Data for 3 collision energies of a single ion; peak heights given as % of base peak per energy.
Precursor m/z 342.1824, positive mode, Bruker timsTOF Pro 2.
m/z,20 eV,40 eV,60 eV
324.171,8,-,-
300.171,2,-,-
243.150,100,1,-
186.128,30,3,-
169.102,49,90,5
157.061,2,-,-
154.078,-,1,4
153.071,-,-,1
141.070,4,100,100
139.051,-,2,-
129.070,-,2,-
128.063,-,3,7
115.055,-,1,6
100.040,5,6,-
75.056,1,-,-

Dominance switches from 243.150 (C15H19N2O+) to 141.070 (C11H9+) across the collision energy range.
1. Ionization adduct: [M+H]+
2. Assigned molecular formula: C19H23N3O3
3. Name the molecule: 2-acetamido-N-({[1-(naphthalen-2-yl)propan-2-yl]carbamoyl}methyl)acetamide
4. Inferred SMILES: CC(=O)NCC(=O)NCC(=O)NC(C)Cc1ccc2ccccc2c1
